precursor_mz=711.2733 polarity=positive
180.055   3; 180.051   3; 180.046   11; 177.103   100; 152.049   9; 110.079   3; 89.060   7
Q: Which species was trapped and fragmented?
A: [2M+H]+
Q: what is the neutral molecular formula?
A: C19H18FN3O3
Q: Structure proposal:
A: O=C(CNC(=O)c1cccc(F)c1)Nc1ccc(N2CCCC2=O)cc1
Q: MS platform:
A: Bruker timsTOF Pro 2
Q: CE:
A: 40 eV
Q: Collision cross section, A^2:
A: 266.2
